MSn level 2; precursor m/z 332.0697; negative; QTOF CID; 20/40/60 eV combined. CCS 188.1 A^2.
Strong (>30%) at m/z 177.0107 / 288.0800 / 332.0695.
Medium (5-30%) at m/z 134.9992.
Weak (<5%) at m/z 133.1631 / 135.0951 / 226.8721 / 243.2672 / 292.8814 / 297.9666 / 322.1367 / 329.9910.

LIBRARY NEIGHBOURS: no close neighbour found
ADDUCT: [M-H]-
NEUTRAL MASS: 333.0768
FORMULA: C17H16ClNO4
RDBE: 10
SMILES: O=C(O)C1CCCN(C(=O)c2ccc(-c3ccccc3Cl)o2)C1
